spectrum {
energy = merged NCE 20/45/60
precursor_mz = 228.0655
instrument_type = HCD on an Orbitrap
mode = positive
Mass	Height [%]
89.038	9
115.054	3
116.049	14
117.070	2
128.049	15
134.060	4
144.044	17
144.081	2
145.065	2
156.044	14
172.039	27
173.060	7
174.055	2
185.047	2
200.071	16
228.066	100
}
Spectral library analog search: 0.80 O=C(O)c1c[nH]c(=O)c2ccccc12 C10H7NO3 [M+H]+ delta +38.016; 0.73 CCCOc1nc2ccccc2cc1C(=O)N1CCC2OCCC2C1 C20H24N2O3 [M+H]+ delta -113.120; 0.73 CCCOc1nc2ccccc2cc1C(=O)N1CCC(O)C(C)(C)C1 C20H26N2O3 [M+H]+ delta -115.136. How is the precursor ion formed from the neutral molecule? [M+H-H2O]+. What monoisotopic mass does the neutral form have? 245.0688. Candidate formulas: C13H11NO4 (-0.1 ppm), C5H13ClFN5O3 (-1.3 ppm), C7H17Cl2N3O2 (-4.1 ppm); 9 CHNOPSFCl formulas within 5 ppm. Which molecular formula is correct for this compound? C13H11NO4. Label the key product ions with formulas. 200.071 C12H10NO2+, 172.039 C10H6NO2+, 156.044 C10H6NO+, 144.044 C9H6NO+, 128.049 C9H6N+, 89.038 C7H5+. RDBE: 9. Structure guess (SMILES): O=C(O)c1c[nH]cc1-c1ccc2c(c1)OCCO2. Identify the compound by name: 4-(2,3-dihydro-1,4-benzodioxin-6-yl)-1H-pyrrole-3-carboxylic acid.
